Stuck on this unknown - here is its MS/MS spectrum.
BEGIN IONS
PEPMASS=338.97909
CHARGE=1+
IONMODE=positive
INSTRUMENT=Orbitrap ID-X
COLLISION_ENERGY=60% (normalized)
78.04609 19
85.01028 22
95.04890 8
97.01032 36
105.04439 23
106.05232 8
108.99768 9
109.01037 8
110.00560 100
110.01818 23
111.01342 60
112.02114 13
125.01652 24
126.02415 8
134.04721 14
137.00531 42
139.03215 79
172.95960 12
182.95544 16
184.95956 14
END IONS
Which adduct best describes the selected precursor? [M+H]+
Neutral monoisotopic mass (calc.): 337.9725
Precursor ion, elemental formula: C13H12BrN2O2S+
MS2 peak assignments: 139.03215 C6H7N2S+, 125.01652 C5H5N2S+, 111.01342 C5H5NS+, 110.00560 C5H4NS+, 85.01028 C4H5S+
Which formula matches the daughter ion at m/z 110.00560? C5H4NS+
The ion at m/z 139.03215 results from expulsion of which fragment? C7H5BrO2
Which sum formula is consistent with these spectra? C13H11BrN2O2S
Anyone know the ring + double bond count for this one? 9
What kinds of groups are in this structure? amide, benzene ring, thiophene, aryl bromide
Resolved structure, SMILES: O=C(COc1cccc(Br)c1)NN=Cc1cccs1
